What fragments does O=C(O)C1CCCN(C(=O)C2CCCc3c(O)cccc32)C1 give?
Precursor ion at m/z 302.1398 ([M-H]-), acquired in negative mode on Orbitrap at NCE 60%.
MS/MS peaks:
119.0502 304 C8H7O-
128.0717 999 C6H10NO2-
143.0503 27 C10H7O-
145.0660 58 C10H9O-
147.0816 332 C10H11O-
173.0610 94 C11H9O2-
